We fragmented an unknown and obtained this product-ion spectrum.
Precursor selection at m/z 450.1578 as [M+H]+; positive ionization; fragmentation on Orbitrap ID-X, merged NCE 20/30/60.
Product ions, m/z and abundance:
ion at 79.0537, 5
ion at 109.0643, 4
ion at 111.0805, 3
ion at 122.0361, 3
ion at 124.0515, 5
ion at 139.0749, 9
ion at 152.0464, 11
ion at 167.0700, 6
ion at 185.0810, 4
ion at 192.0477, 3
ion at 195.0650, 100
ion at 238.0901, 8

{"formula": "C22H27NO7S", "name": "ethyl 5,5-dimethyl-2-[(3,4,5-trimethoxybenzoyl)amino]-4,7-dihydro-5H-thieno[2,3-c]pyran-3-carboxylate", "smiles": "CCOC(=O)c1c(NC(=O)c2cc(OC)c(OC)c(OC)c2)sc2c1CC(C)(C)OC2"}
